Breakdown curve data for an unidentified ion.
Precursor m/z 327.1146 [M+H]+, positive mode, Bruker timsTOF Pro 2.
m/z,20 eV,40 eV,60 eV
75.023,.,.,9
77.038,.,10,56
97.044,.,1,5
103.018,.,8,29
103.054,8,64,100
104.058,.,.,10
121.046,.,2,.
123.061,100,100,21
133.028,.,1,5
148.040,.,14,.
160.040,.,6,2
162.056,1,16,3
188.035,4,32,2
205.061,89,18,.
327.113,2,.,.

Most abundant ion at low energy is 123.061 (C8H8F+); at high energy it is 103.054 (C8H7+).
FRAGMENTS	205.061 C10H9N2O3+, 188.035 C10H6NO3+, 148.040 C8H6NO2+, 123.061 C8H8F+, 103.054 C8H7+, 103.018 C7H3O+, 77.038 C6H5+
FORMULA	C18H15FN2O3
SMILES	CC(NC(=O)c1ccc2c(c1)C(=O)N(C)C2=O)c1cccc(F)c1
